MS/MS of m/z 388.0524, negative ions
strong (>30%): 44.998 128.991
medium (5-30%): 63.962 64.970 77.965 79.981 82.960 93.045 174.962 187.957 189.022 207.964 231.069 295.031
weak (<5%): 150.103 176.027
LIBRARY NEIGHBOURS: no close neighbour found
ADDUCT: [M+HCOO]-
NEUTRAL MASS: 343.0558
FORMULA: C14H15ClFN3O2S
FRAGMENTS: 295.031 C13H12ClN2O2S-, 128.991 C6H3ClF-, 77.965 NO2S-, 64.970 HO2S-, 63.962 O2S-
SMILES: O=S(=O)(c1cc(Cl)ccc1F)N1CCCC(c2ncc[nH]2)C1
NAME: 1-(5-chloro-2-fluorobenzenesulfonyl)-3-(1H-imidazol-2-yl)piperidine
INSTRUMENT: Orbitrap ID-X
COLLISION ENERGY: 60% (normalized)
